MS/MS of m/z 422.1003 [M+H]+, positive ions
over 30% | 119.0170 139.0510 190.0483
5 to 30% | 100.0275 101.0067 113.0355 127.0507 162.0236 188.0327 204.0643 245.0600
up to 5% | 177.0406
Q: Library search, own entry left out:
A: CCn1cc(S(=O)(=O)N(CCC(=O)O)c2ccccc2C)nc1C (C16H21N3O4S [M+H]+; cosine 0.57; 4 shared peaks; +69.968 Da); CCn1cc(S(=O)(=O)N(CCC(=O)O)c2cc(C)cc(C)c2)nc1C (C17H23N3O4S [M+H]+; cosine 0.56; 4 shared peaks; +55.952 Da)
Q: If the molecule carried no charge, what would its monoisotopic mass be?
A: 421.0919
Q: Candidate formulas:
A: C16H18F3N3O5S (+2.6 ppm), C24H20ClNO2S (+6.4 ppm), C22H16FN3O3S (+8.0 ppm), C14H17F6N3O3S (+8.4 ppm), C17H22Cl2FN3O4 (-9.8 ppm); 225 CHNOPSFCl formulas within 10 ppm
Q: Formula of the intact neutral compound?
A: C16H18F3N3O5S
Q: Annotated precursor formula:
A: C16H19F3N3O5S+
Q: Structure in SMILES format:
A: O=C(NCC1CS(=O)(=O)C1)NC1CCN(c2cccc(OC(F)(F)F)c2)C1=O
Q: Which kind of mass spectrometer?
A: Bruker timsTOF Pro 2
Q: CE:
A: 60 eV
Q: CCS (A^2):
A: 190.1
